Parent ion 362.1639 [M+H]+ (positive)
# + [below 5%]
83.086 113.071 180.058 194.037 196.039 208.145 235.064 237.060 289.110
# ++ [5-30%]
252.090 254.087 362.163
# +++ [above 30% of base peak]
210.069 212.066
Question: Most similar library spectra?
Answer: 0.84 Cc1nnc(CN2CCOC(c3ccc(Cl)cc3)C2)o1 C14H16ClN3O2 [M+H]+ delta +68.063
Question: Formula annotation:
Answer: C19H24ClN3O2
Question: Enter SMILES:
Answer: Clc1ccc(C2CN(Cc3noc(C4CCCCC4)n3)CCO2)cc1
Question: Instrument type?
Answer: Bruker timsTOF Pro 2
Question: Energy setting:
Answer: 20 eV
Question: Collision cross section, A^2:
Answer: 197.0
